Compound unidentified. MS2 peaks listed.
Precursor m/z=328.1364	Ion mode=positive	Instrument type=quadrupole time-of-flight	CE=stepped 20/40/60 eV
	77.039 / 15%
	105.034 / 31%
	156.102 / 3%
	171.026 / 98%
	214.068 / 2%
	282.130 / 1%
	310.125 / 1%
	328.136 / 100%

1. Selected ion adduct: [M+H]+
2. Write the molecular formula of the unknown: C16H19F2NO4
3. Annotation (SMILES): CC1CCC(C(=O)O)C(C)N1Cc1cccc2c1OC(F)(F)O2
4. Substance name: 1-[(2,2-difluoro-1,3-dioxaindan-4-yl)methyl]-2,6-dimethylpiperidine-3-carboxylic acid
